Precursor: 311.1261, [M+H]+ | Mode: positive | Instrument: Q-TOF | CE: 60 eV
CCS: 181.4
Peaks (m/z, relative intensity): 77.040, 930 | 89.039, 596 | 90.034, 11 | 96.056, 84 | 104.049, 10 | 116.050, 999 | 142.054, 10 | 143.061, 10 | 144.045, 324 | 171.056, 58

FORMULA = C15H14N6O2
SMILES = Cc1n[nH]c(CNC(=O)c2cnc(Oc3ccccc3)cn2)n1
